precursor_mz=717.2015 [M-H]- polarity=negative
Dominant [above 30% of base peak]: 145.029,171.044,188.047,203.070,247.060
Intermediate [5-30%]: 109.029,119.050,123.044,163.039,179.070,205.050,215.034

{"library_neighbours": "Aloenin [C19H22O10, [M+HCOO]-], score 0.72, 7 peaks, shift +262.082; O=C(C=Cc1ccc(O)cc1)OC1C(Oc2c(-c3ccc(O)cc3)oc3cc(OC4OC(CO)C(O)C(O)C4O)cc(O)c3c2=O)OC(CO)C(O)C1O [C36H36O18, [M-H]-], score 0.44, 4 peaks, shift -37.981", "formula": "C34H38O17", "precursor_ion": "C34H37O17-", "fragments": "247.060 C13H11O5-; 203.070 C12H11O3-; 188.047 C11H8O3-", "diagnostic_ions": "163.039 = coumarate", "name": "Aloenin B", "smiles": "O=c1cc(OC)cc(-c2c(C)cc(OC3OC(CO)C(O)C(O)C3O)cc2OC2OC(CO)C(O)C(O)C2OC(=O)C=Cc2ccc(O)cc2)o1", "reported_from": "Aloe vera, Aloe ferox, Aloe castellorum, among others", "instrument": "Orbitrap ID-X", "collision_energy": "NCE 60%"}
